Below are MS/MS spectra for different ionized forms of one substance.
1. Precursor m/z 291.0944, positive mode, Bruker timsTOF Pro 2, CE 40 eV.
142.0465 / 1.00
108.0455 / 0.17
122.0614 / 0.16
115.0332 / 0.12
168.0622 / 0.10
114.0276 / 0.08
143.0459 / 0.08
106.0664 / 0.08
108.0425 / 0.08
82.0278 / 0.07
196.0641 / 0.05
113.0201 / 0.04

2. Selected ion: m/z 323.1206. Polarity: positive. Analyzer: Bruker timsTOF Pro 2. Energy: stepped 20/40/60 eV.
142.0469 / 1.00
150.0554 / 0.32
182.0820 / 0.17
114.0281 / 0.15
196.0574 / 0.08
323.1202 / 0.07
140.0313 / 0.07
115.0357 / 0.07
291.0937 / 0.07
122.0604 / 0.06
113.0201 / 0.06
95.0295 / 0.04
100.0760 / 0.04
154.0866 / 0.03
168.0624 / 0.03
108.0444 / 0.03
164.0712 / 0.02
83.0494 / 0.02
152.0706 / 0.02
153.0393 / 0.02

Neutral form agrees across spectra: 322.1133 from 291.0944 as [M+H-CH3OH]+; 322.1133 from 323.1206 as [M+H]+.
Question: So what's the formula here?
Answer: C16H16F2N2O3
Question: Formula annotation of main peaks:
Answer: from the [M+H]+ precursor, 196.0574 C10H8F2NO+, 182.0820 C9H12NO3+, 150.0554 C8H8NO2+, 142.0469 C7H6F2N+, 114.0281 C6H4F2+
Question: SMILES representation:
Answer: C#CC(COC)NC(=O)C1CC(=O)N(c2ccc(F)c(F)c2)C1
